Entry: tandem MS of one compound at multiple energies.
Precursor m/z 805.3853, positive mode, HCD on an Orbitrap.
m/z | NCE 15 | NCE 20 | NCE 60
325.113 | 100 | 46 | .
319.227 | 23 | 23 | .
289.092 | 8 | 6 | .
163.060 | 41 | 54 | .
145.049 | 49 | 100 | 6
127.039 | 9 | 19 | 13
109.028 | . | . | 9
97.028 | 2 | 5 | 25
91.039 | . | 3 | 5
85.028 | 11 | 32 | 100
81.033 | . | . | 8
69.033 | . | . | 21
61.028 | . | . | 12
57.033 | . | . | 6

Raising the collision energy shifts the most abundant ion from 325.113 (C12H21O10+) to 85.028 (C4H5O2+).
Adduct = [M+H]+
Formula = C38H60O18
Smiles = C1CCC2(C)C3CCC4(OC5OC(CO)C(O)C(OC6OC(CO)C(O)C(O)C6O)C5OC5OC(CO)C(O)C(O)C5O)CC3(CCC2C1(C)C(=O)O)CC4=C
Name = Rebaudioside B
Main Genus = Stevia
